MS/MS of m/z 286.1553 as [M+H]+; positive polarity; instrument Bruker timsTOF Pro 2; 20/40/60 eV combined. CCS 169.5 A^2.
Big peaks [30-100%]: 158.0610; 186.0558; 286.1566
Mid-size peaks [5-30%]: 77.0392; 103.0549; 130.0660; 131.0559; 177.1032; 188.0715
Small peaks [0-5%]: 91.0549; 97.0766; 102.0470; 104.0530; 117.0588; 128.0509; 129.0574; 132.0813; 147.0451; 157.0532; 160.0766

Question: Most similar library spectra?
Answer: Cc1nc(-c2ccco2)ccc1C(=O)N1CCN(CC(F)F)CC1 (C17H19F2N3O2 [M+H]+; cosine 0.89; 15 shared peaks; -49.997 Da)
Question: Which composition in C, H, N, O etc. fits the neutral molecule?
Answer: C16H19N3O2
Question: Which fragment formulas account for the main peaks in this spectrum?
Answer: 188.0715 C11H10NO2+; 186.0558 C11H8NO2+; 177.1032 C10H13N2O+; 158.0610 C10H8NO+; 130.0660 C9H8N+
Question: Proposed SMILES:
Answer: c1ccc(-c2ccc(C(=O)N3CCN(C)CC3)c(C)n2)o1
